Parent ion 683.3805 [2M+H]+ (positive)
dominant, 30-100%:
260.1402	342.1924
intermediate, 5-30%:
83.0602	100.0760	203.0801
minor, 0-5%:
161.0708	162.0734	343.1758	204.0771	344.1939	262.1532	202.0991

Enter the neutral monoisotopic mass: 341.1852. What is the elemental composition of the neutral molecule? C18H23N5O2. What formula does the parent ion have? C36H47N10O4+. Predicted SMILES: Cc1[nH]c(=O)c(C#N)c(C)c1CCC(=O)NCCCn1ccnc1C. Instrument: Bruker timsTOF Pro 2. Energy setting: 60 eV. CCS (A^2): 246.1.
